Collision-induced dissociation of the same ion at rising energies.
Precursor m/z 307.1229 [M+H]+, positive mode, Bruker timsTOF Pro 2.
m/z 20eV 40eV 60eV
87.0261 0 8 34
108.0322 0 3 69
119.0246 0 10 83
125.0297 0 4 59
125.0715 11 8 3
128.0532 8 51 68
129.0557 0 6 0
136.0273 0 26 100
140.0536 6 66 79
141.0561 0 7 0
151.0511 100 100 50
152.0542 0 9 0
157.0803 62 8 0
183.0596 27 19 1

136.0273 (C6H4N2O2+) becomes the base peak at high energy, while 151.0511 (C7H7N2O2+) holds that role at low energy.
{"fragments": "183.0596 C8H11N2OS+; 157.0803 C7H13N2S+; 151.0511 C7H7N2O2+; 140.0536 C7H10NS+; 136.0273 C6H4N2O2+; 128.0532 C6H10NS+; 125.0715 C6H9N2O+; 125.0297 C6H7NS+", "formula": "C14H18N4O2S", "smiles": "CCc1cnc(CCNC(=O)Nc2ccc(OC)nc2)s1"}
